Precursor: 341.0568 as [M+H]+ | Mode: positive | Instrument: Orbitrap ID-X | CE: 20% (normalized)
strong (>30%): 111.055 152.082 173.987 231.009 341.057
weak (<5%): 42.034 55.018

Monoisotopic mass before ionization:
340.0494
Formulas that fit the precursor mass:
C7H13ClF4N6OS (-0.3 ppm), C14H14Cl2N4O2 (+0.4 ppm), C12H19Cl2N2O3P (-4.4 ppm); 66 CHNOPSFCl formulas within 5 ppm
Provide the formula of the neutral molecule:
C14H14Cl2N4O2
Determine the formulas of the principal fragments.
231.009 C9H9Cl2N2O+; 173.987 C7H6Cl2N+; 152.082 C7H10N3O+; 111.055 C5H7N2O+
Molecular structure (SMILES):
Cc1noc(C2CN(CC(=O)Nc3ccc(Cl)c(Cl)c3)C2)n1
